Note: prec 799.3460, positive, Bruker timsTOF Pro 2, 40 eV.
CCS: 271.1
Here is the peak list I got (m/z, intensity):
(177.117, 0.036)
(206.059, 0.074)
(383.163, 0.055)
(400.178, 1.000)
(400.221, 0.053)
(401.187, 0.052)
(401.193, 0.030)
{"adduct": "[2M+H]+", "formula": "C23H21N5O2", "fragments": "400.178 C23H22N5O2+, 206.059 C14H8NO+", "groups": "amide; nitrile; benzene ring; piperidine; pyrazole", "smiles": "N#Cc1ccccc1-c1ccccc1C(=O)N1CCCC(c2n[nH]cc2C(N)=O)C1"}
